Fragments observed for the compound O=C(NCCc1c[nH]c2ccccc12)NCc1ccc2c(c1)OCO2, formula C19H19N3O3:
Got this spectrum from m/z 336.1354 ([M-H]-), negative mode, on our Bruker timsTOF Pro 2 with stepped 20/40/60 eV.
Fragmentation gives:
# ProductMz;rel_int;ion
129.058;4;C9H7N-
142.066;5;C10H8N-
159.093;100;C10H11N2-
193.062;5;C9H9N2O3-
202.098;3;C11H12N3O-
336.136;44;C19H18N3O3-
